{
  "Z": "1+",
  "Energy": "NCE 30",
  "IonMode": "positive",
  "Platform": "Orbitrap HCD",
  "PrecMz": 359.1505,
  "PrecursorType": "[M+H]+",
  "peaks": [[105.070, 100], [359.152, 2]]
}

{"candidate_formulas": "C13H20ClFN8O (-0.1 ppm), C21H18N4O2 (+0.7 ppm), C18H27FO2S2 (-1.2 ppm), C17H27Cl2F3 (-2.7 ppm), C11H25ClFN6O2P (-4.7 ppm); 41 CHNOPSFCl formulas within 5 ppm", "formula": "C21H18N4O2", "smiles": "Cc1ccccc1Cn1ccc(NC(=O)c2cc(-c3ccccc3)on2)n1"}
